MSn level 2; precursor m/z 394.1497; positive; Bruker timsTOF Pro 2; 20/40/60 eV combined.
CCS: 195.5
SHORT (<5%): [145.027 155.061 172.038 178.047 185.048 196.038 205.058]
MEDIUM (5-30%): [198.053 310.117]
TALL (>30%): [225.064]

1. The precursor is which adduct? [M+H]+
2. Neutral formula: C18H18F3N5O2
3. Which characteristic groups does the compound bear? tertiary amine; benzene ring; morpholine; pyrazole; trifluoromethyl
4. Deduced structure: Cc1noc(C2COCCN2Cc2cnn(-c3ccc(C(F)(F)F)cc3)c2)n1
